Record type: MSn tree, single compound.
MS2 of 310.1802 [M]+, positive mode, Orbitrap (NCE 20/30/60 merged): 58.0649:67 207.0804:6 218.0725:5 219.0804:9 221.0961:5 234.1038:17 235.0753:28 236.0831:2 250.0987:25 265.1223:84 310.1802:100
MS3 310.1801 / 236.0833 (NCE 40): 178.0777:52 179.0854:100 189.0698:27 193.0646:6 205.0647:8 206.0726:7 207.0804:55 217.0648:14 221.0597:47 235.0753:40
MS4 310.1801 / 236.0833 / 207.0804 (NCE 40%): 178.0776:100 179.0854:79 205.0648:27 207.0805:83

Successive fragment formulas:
C20H24NO2+, minus C4H12N gives C16H12O2+, minus CHO gives C15H11O+
Question: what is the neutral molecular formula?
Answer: C20H24NO2+
Question: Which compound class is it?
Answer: Aporphines
Question: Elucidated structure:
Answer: COc1cc2c3c(c1OC)-c1ccccc1CC3[N+](C)(C)CC2
Question: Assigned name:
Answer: N-Methylnuciferine
